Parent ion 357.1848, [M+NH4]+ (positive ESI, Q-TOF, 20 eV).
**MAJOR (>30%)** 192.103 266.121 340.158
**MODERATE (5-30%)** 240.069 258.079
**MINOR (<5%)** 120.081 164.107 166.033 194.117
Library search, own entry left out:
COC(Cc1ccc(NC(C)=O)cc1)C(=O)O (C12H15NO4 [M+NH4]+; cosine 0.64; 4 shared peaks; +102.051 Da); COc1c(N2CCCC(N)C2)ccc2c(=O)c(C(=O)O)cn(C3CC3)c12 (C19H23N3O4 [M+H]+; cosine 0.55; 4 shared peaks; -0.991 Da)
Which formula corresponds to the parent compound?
C17H25NO4S
Which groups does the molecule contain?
amide; sulfone; benzene ring
Please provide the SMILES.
S(=O)(=O)(Cc1cccc(NC(=O)COCC)c1)C1CCCCC1
